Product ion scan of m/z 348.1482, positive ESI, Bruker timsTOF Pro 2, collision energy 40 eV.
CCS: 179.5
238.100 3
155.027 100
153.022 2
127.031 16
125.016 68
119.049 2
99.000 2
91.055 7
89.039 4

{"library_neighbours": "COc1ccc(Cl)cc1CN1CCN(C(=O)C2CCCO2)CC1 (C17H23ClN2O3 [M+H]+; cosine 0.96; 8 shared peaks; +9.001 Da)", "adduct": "[M+H]+", "formula": "C18H22ClN3O2", "precursor_ion": "C18H23ClN3O2+", "fragments": "155.027 C8H8ClO+; 127.031 C7H8Cl+; 125.016 C7H6Cl+", "groups": "methoxy, secondary amine, benzene ring, aryl chloride", "name": "N-[(2-chloro-6-methoxyphenyl)methyl]-1-(5-cyclopropyl-1,2,4-oxadiazol-3-yl)cyclopentan-1-amine", "smiles": "c1(C2CC2)nc(C2(NCc3c(Cl)cccc3OC)CCCC2)no1"}
